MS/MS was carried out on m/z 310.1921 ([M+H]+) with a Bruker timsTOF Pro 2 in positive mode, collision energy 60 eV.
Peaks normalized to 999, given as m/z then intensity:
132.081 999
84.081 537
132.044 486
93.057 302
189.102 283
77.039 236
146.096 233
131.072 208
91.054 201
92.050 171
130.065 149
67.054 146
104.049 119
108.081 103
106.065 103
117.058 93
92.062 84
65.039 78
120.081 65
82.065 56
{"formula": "C19H23N3O", "name": "4-[methyl(phenyl)amino]-N-phenylpiperidine-1-carboxamide", "smiles": "c1ccccc1NC(=O)N1CCC(N(C)c2ccccc2)CC1"}
